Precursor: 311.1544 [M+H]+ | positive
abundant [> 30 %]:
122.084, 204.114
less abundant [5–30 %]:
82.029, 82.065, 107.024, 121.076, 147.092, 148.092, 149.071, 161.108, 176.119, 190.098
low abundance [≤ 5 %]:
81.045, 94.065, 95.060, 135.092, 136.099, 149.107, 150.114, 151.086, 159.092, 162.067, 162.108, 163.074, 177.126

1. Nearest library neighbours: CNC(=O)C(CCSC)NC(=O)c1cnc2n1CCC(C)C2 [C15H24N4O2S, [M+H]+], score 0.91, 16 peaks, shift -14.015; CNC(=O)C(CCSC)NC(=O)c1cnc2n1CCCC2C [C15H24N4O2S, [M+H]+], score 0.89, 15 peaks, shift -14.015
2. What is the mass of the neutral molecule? 310.1463
3. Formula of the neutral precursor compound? C14H22N4O2S
4. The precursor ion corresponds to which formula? C14H23N4O2S+
5. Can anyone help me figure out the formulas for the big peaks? 204.114 C11H14N3O+, 190.098 C10H12N3O+, 149.071 C8H9N2O+, 122.084 C7H10N2+, 121.076 C7H9N2+, 107.024 C5H3N2O+, 82.065 C5H8N+, 82.029 C4H4NO+
6. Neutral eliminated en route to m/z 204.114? C3H9NOS
7. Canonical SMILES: CNC(=O)C(CCSC)NC(=O)c1cnc2n1CCCC2
8. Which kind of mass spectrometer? Bruker timsTOF Pro 2
9. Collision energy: 60 eV
10. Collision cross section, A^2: 178.5
